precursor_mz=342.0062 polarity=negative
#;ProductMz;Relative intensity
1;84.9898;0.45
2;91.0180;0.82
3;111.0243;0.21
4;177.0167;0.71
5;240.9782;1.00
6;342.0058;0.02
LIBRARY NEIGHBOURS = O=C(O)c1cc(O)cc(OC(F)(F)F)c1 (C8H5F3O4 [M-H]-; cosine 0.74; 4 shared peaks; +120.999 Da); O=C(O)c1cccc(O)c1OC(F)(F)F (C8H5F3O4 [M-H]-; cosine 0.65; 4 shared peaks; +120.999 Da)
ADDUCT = [M-H]-
NEUTRAL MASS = 343.0138
CANDIDATE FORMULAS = C11H9F4NO5S (-0.8 ppm), C14H11F2NO3S2 (-4.0 ppm), C9H15Cl2F3NO3P (+4.7 ppm); 113 CHNOPSFCl formulas within 10 ppm
FORMULA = C11H9F4NO5S
FRAGMENTS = 91.0180 C6H3O-, 84.9898 CF3O-
SMILES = O=C(O)C1CCN1S(=O)(=O)c1c(F)cccc1OC(F)(F)F
INSTRUMENT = Bruker timsTOF Pro 2
COLLISION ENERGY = stepped 20/40/60 eV
CCS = 239.7
